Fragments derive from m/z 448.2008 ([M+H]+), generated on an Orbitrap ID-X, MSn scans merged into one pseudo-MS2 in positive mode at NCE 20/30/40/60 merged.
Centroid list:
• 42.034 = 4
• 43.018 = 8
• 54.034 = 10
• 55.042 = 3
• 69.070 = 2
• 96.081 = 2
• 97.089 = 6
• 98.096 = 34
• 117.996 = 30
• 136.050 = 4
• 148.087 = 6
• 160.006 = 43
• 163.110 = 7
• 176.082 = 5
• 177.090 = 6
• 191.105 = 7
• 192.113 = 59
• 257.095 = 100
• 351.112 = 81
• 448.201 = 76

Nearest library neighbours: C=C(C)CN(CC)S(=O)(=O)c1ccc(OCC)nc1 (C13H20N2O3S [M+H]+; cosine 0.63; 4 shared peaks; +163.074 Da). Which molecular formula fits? C21H29N5O4S. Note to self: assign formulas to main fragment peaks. 257.095 C11H17N2O3S+; 192.113 C10H14N3O+; 163.110 C9H13N3+; 160.006 C5H6NO3S+; 117.996 C3H4NO2S+; 98.096 C6H12N+; 54.034 C3H4N+; 43.018 C2H3O+. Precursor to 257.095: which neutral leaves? C10H13N3O. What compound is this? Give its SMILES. Cc1noc(C)c1S(=O)(=O)N1CCC(COc2ccc3nc(C(C)(C)C)cn3n2)CC1.
